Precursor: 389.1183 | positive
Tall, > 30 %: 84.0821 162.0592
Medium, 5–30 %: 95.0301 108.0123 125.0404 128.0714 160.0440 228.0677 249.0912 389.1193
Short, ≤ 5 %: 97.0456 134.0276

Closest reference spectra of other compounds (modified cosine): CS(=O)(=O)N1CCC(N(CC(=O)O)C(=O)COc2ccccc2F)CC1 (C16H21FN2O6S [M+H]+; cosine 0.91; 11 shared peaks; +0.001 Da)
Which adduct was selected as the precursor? [M+H]+
Neutral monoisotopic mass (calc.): 388.1104
Anyone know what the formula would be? C16H21FN2O6S
Functional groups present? carboxylic acid, amide, sulfonamide, benzene ring, piperidine, aryl fluoride
Suggested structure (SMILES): CS(=O)(=O)N1CCC(N(CC(=O)O)C(=O)COc2ccc(F)cc2)CC1
MS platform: Bruker timsTOF Pro 2
CE: stepped 20/40/60 eV
CCS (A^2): 190.3
